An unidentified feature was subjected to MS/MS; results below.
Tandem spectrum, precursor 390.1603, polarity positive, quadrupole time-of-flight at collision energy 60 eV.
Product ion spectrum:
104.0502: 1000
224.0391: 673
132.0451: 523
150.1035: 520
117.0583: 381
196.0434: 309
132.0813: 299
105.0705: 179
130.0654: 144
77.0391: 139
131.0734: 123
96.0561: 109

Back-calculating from [M+H]+, 390.1603 - 1.0073 yields a neutral mass of 389.1530 Da.
Formula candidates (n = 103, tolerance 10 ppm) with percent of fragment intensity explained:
C18H21ClFN7 -0.2 ppm, 100%
C13H18F3N9O2 -1.4 ppm, 100%
C16H17F2N9O +1.6 ppm, 100%
C18H23N5O3S +2.2 ppm, 100%
C23H20FN3O2 -2.4 ppm, 100%
Product-ion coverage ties C18H23N5O3S with C18H21ClFN7; formula assigned as C18H23N5O3S (+2.2 ppm, RDBE 10).
Given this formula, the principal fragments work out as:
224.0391 C10H10NO3S+, loss of C8H14N4
196.0434 C9H10NO2S+, loss of C9H14N4O
150.1035 C8H12N3+, loss of C10H12N2O3S
132.0813 C9H10N+, loss of C9H14N4O3S
132.0451 C8H6NO+, loss of C10H18N4O2S
117.0583 C8H7N+, loss of C10H17N4O3S
104.0502 C7H6N+, loss of C11H18N4O3S
Spectrum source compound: O=C(NCc1nnc2n1CCCCC2)c1cccc(N2CCCS2(=O)=O)c1, C18H23N5O3S.
